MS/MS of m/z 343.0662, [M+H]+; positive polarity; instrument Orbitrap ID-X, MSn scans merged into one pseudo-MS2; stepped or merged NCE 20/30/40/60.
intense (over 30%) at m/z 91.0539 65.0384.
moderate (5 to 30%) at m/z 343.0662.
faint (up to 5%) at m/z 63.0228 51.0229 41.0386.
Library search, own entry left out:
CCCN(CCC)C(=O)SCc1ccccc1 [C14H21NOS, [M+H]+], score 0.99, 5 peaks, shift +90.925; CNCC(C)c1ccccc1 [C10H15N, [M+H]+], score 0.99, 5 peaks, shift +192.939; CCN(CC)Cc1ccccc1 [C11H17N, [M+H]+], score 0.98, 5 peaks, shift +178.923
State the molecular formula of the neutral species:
C18H15ClN2OS
What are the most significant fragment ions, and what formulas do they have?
91.0539 C7H7+
Degree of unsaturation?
12
Detected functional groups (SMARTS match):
thioether; benzene ring; aryl chloride
Molecule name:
1-benzyl-5-(benzylsulfanyl)-6-chloro-4(1H)-pyridazinone
Give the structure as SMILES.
C(c1ccccc1)n1ncc(=O)c(SCc2ccccc2)c1Cl
